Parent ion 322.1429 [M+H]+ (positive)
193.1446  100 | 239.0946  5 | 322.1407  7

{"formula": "C15H20ClN5O", "fragments": "239.0946 C12H16ClN2O+; 193.1446 C10H17N4+", "rdbe": "8", "smiles": "Cn1ncnc1CN1CCC(COc2ccncc2Cl)CC1", "instrument": "Orbitrap ID-X", "collision_energy": "20% (normalized)"}
